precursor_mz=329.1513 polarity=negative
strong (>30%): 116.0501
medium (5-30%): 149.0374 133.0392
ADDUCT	[M-H]-
NEUTRAL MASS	330.1580
FORMULA	C18H22N2O4
PRECURSOR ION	C18H21N2O4-
FRAGMENTS	149.0374 C7H5N2O2-, 133.0392 C7H5N2O-, 116.0501 C8H6N-
SMILES	CCC(C)c1cc(C(=O)NC(Cc2ccccc2)C(=O)OC)on1
INSTRUMENT	Bruker timsTOF Pro 2
COLLISION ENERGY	60 eV
CCS	189.5
